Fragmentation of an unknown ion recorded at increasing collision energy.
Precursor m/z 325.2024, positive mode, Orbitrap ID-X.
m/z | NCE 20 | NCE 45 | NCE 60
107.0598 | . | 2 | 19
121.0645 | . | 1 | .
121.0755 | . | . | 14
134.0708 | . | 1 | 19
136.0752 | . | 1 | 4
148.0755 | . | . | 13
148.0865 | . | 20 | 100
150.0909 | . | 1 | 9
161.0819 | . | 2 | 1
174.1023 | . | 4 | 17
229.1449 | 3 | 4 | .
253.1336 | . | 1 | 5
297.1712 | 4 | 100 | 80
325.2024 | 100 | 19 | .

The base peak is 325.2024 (C19H25N4O+) when the collision energy is low and 148.0865 (C8H10N3+) when it is high.
Q: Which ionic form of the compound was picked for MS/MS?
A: [M+H]+
Q: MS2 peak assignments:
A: 297.1712 C17H21N4O+, 174.1023 C10H12N3+, 148.0865 C8H10N3+, 148.0755 C9H10NO+, 134.0708 C7H8N3+, 121.0755 C7H9N2+, 107.0598 C6H7N2+
Q: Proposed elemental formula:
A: C19H24N4O
Q: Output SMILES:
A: COc1cccc(N2CCN(c3cc(C4CCC4)ncn3)CC2)c1
